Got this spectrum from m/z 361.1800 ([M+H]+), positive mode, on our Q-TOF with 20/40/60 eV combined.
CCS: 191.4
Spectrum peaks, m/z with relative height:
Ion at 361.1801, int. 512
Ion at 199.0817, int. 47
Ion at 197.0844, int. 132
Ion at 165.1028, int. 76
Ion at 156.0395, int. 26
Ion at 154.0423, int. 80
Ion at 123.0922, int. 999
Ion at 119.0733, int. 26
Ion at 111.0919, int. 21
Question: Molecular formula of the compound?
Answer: C19H25ClN4O
Question: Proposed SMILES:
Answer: Cc1nn(C)c(C)c1CCC(=O)N1CCN(c2ccccc2Cl)CC1
